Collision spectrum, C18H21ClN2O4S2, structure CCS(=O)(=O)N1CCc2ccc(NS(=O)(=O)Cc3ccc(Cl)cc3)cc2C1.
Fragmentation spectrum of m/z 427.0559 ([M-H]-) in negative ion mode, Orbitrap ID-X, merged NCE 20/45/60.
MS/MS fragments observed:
major (>30%): 93.001 [C2H5O2S-]	238.077	427.053 [C18H20ClN2O4S2-]
moderate (5-30%): 63.962 [O2S-]	116.050 [C8H6N-]
minor (<5%): 145.076 [C9H9N2-]	237.070	302.038
